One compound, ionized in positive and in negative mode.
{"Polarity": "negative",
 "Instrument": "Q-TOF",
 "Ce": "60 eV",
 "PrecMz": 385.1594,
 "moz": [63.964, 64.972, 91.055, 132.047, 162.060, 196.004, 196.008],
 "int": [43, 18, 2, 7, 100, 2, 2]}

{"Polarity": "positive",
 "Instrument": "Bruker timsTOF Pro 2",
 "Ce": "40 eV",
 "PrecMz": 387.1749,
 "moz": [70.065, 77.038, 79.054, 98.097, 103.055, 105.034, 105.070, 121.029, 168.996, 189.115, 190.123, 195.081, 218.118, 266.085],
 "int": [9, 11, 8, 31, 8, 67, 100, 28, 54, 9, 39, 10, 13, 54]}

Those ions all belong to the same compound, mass 386.1667 from 385.1594 as [M-H]-; 386.1676 from 387.1749 as [M+H]+.
{"formula": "C21H26N2O3S", "fragments": "from the [M-H]- precursor, 162.060 C6H12NO2S-, 132.047 C8H6NO-, 64.972 HO2S-, 63.964 O2S-", "smiles": "O=C(NCCc1ccccc1)c1cccc(S(=O)(=O)N2CCCCCC2)c1", "name": "3-(azepane-1-sulfonyl)-N-(2-phenylethyl)benzamide"}
